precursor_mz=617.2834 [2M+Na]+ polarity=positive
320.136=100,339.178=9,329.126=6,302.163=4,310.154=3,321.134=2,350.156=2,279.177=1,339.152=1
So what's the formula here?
C17H19N3O2
Molecular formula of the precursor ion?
C34H38N6NaO4+
Which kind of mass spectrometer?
Bruker timsTOF Pro 2
Which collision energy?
stepped 20/40/60 eV
CCS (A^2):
248.9
